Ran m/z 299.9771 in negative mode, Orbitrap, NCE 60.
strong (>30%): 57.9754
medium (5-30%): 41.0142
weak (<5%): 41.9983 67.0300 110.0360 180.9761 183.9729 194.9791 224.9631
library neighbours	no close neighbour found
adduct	[M-H]-
formula	C11H9Cl2N3OS
fragments	41.9983 CNO-
rdbe	8
smiles	c1cc(CSc2nc(=O)c(C)n[nH]2)c(Cl)cc1Cl
